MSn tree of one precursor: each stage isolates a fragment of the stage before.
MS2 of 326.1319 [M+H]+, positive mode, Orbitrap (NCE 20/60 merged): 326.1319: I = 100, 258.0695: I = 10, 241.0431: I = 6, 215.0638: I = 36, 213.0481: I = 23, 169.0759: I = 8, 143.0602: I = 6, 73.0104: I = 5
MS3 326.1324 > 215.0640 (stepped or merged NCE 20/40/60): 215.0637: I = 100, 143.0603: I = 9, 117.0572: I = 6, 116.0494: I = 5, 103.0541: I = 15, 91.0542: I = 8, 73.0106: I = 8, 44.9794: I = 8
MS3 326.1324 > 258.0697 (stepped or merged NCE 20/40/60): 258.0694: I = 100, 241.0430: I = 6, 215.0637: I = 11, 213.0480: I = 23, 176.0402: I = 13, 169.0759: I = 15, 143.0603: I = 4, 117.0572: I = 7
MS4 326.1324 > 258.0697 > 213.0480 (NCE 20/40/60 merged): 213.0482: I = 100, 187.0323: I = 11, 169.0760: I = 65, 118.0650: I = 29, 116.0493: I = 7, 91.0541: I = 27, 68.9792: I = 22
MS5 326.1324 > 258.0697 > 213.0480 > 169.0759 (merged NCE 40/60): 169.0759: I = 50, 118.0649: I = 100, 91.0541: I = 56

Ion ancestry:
C18H20N3OS+ -(C6H9NO)-> C12H11N2S+
C18H20N3OS+ -(C5H8)-> C13H12N3OS+ -(CH3NO)-> C12H9N2S+ -(CS)-> C11H9N2+
- What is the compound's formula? C18H19N3OS
- Please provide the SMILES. Cc1c(C(=O)NC2CCCC2)sc2nc(-c3ccccc3)cn12
